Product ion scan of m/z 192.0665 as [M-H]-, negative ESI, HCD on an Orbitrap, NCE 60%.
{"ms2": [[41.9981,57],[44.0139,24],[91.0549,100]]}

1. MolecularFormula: C10H11NO3
2. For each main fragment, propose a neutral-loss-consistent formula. 91.0549 C7H7-, 44.0139 CH2NO-, 41.9981 CNO-
3. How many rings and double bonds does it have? 6
4. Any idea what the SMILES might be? Cc1ccccc1C(=O)NCC(=O)O
5. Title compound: 2-Methylhippuric acid
